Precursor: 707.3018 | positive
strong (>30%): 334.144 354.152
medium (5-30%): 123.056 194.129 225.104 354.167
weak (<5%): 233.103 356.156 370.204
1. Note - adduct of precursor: [2M+H]+
2. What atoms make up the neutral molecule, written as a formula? C16H18F3N5O
3. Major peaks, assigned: 194.129 C10H16N3O+, 123.056 C6H7N2O+
4. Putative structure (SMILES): Cc1nnccc1C(=O)N1CCCC(c2nc(C(F)(F)F)cn2C)C1
5. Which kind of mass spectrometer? Bruker timsTOF Pro 2
6. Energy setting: 60 eV
7. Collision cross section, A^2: 255.7
